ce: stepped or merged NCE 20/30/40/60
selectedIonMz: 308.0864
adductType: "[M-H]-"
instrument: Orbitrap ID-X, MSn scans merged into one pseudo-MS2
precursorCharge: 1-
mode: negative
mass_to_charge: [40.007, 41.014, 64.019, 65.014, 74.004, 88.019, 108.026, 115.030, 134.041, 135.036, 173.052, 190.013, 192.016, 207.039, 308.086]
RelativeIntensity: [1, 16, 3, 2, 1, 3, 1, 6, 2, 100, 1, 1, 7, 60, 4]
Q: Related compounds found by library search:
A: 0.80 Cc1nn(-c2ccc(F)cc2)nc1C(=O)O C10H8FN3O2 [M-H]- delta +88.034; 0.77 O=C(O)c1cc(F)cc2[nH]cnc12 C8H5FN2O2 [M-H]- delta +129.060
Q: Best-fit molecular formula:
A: C14H16FN3O2S
Q: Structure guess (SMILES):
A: COCCNC(=O)Cc1csc(Nc2ccc(F)cc2)n1
